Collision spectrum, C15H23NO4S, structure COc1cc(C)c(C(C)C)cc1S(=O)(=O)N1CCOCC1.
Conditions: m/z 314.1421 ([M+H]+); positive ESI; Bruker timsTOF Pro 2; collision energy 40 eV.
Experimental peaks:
add_peak(105.0703, 100) add_peak(121.0654, 26) add_peak(133.1019, 21) add_peak(91.0546, 17) add_peak(133.0654, 16) add_peak(93.0701, 13) add_peak(77.0389, 9) add_peak(179.1068, 8) add_peak(148.0886, 7) add_peak(109.0652, 7) add_peak(151.1124, 6) add_peak(79.0543, 5)
Ion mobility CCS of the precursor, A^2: 171.2
